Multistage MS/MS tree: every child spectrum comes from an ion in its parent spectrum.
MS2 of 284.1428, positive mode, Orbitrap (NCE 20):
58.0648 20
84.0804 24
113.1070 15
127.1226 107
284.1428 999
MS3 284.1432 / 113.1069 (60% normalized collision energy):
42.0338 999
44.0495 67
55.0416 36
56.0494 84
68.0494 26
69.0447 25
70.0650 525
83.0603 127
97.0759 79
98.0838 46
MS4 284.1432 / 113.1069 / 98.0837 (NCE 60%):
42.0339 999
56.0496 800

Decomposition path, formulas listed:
C13H22N3O2S+, minus C7H9NO2S gives C6H13N2+, minus CH3 gives C5H10N2+
In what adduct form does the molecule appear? [M+H]+
What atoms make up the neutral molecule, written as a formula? C13H21N3O2S
Structure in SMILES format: CN1CCN(C)C(CNS(=O)(=O)c2ccccc2)C1
